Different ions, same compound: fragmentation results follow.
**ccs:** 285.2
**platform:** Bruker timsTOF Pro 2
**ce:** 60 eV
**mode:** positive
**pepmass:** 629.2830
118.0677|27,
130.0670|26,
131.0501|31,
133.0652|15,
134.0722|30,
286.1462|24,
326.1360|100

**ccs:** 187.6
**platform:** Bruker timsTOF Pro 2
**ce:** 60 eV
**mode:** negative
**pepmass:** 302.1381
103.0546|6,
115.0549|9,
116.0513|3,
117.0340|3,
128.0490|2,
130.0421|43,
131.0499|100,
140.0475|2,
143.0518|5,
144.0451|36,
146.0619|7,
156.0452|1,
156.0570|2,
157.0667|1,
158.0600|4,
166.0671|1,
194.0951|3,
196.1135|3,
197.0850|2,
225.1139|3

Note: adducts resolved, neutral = 303.1469 from 629.2830 as [2M+Na]+; 303.1454 from 302.1381 as [M-H]-.
FORMULA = C17H21NO4
FRAGMENTS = from the [2M+Na]+ precursor, 286.1462 C17H20NO3+, 133.0652 C9H9O+, 131.0501 C9H7O+, 130.0670 C9H8N+, 118.0677 C8H8N+
SMILES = COCC1(C(=O)O)CCCN(C(=O)C2Cc3ccccc32)C1
NAME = 1-{bicyclo[4.2.0]octa-1,3,5-triene-7-carbonyl}-3-(methoxymethyl)piperidine-3-carboxylic acid
